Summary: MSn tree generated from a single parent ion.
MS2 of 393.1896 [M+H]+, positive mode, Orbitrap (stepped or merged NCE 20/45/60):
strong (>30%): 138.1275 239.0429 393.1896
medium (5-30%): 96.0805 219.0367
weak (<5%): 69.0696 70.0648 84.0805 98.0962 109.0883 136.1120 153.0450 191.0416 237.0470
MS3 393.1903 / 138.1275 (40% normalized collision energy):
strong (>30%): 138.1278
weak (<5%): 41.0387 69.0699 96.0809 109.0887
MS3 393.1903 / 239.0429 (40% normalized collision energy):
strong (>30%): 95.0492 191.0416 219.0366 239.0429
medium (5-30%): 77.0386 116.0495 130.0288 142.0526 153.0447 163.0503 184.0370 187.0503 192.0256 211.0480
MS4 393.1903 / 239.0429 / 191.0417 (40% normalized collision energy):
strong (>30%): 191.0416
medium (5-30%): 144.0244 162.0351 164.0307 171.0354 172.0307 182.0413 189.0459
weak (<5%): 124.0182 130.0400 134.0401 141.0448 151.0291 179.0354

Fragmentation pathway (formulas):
C20H24F3N4O+, minus C11H8F3N3O gives C9H16N+
C20H24F3N4O+, minus C9H18N2 gives C11H6F3N2O+, minus CHFO gives C10H5F2N2+
Question: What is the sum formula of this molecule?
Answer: C20H23F3N4O
Question: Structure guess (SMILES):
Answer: O=C(NCC1CCN(C2CC2)CC1)c1cnn(-c2ccccc2)c1C(F)(F)F
